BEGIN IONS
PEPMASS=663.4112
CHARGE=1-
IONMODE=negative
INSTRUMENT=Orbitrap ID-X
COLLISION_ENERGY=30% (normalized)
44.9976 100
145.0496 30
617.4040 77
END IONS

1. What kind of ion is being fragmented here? [M+HCOO]-
2. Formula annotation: C36H58O8
3. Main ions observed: 617.4040 C36H57O8-, 44.9976 CHO2-
4. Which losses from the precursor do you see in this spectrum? CH2O2 (formic acid from the adduct) to 617.4040
5. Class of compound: Lipids and lipid-like molecules > Prenol lipids
6. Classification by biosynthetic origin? Terpenoids; Triterpenoids
7. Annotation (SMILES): CC1OC(OC2CCC3(C)C(CCC4(C)C3C=CC35OCC6(CCC(C)(C)CC63)C(O)CC45C)C2(C)CO)C(O)C(O)C1O
8. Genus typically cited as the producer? Bupleurum
